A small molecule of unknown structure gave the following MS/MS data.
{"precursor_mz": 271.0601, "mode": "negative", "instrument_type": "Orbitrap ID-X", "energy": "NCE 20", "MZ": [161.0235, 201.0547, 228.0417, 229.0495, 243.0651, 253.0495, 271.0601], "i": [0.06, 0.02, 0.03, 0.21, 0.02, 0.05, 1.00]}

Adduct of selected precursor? [M-H]-. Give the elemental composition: C15H12O5. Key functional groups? ketone, phenol, benzene ring. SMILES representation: O=C1COc2cc(O)ccc2-c2cc(O)c(O)cc2C1. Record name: Protosappanin A. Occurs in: Biancaea sappan, Biancaea decapetala.
